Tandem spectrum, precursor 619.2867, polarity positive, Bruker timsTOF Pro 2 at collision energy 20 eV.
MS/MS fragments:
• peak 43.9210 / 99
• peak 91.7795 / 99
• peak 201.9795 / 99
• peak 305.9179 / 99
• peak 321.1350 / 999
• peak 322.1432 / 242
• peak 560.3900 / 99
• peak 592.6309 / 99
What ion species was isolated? [2M+Na]+. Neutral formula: C15H20F2N2O2.
